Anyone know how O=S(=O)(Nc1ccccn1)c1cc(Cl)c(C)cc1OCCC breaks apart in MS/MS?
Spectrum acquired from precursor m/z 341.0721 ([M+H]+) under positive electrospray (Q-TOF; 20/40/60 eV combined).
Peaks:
(95.061 42) [C5H7N2+], (157.007 15) [C5H5N2O2S+], (160.983 32) [C6H6ClOS+], (172.983 17) [C7H6ClOS+], (188.978 95) [C7H6ClO2S+], (299.026 18) [C12H12ClN2O3S+], (341.073 100) [C15H18ClN2O3S+]
